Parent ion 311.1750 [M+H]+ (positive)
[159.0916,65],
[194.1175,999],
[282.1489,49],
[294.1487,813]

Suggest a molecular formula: C19H22N2O2. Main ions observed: 294.1487 C19H20NO2+, 282.1489 C18H20NO2+, 194.1175 C11H16NO2+, 159.0916 C10H11N2+. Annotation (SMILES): CCOc1ccc(C(CN)c2c[nH]c3ccccc23)cc1OC. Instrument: Orbitrap ID-X. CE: NCE 15%.
